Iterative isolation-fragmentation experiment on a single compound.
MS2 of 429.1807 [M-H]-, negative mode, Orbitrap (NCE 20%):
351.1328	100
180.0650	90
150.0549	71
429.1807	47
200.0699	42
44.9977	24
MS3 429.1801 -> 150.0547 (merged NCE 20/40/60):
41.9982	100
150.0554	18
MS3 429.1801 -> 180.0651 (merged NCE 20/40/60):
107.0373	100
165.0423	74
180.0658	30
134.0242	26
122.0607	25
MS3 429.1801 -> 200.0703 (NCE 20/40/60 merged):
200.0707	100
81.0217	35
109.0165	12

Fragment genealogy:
C26H25N2O4- -(C14H15NO2)-> C12H10NO2-
Provide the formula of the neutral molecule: C26H26N2O4. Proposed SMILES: COc1ccc(OCC(=O)NCC(c2ccc(OC)cc2)c2c[nH]c3ccccc23)cc1. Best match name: N-[2-(1H-indol-3-yl)-2-(4-methoxyphenyl)ethyl]-2-(4-methoxyphenoxy)acetamide.
